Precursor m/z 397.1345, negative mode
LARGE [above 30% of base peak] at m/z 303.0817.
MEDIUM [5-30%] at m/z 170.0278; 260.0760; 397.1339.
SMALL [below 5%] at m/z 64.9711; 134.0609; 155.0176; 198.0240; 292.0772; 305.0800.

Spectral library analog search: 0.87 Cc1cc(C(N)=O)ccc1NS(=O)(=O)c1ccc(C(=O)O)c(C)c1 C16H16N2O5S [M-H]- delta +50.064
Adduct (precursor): [M-H]-
Formulas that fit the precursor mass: C11H24FN8O3PS (+1.0 ppm), C20H22N4O3S (+1.3 ppm), C10H20F6N8S (-4.5 ppm), C17H28F2O4S2 (+5.2 ppm), C14H22ClF3N6O2 (-6.8 ppm); 144 CHNOPSFCl formulas within 10 ppm
Formula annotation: C20H22N4O3S
Interpreted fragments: 303.0817 C15H15N2O3S-; 292.0772 C13H14N3O3S-; 260.0760 C14H14NO2S-; 198.0240 C8H8NO3S-; 170.0278 C7H8NO2S-
Inferred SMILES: c1c[nH]c(C(C)NC(=O)c2cc(S(=O)(=O)NCc3ccccc3)ccc2C)n1
MS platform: Bruker timsTOF Pro 2
CE: stepped 20/40/60 eV
Collision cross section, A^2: 186.9
